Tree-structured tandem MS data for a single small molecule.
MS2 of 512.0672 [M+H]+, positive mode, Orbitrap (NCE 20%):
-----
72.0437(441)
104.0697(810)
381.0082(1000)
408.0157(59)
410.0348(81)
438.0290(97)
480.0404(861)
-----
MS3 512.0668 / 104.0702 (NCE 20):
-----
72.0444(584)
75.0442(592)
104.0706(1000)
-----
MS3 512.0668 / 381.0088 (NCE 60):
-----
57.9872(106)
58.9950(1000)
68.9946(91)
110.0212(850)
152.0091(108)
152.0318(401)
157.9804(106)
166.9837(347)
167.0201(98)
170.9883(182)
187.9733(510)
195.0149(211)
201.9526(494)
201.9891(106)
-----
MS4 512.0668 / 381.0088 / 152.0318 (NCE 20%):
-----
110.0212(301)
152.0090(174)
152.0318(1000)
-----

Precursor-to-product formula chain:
C19H19ClF4N3O5S+, minus C15H9ClF4N2O3S gives C4H10NO2+
Formula: C19H18ClF4N3O5S
In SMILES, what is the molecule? COC(=O)CCNC(=O)C(C)Sc1cc(-n2c(=O)cc(C(F)(F)F)n(C)c2=O)c(F)cc1Cl
Annotated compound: Tiafenacil
